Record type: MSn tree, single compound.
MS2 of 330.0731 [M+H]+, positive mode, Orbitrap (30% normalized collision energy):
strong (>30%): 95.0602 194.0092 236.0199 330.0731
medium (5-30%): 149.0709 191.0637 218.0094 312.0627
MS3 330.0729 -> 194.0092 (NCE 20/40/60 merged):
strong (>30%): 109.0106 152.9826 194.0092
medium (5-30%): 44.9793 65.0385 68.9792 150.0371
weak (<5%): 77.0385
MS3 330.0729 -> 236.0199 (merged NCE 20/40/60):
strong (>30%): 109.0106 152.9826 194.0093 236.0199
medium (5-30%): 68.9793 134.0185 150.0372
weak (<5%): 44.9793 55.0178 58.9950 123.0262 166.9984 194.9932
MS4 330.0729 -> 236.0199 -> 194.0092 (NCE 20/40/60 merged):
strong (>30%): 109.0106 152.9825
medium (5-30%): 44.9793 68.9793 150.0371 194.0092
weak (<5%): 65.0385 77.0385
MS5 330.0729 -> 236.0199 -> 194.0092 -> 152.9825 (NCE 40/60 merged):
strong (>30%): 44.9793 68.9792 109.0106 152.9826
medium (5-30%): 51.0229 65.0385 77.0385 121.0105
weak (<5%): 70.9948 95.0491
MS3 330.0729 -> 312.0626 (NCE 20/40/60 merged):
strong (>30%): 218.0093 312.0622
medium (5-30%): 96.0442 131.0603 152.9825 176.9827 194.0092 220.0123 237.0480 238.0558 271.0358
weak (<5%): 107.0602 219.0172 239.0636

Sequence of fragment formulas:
C16H16N3OS2+ -(C7H8N2O)-> C9H8NS2+
C16H16N3OS2+ -(C5H6N2)-> C11H10NOS2+ -(C2H2O)-> C9H8NS2+ -(C2H3N)-> C7H5S2+
C16H16N3OS2+ -(H2O)-> C16H14N3S2+
1. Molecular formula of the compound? C16H15N3OS2
2. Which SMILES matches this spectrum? Cc1nc(-c2cccs2)c(CCC(=O)Nc2ccccn2)s1
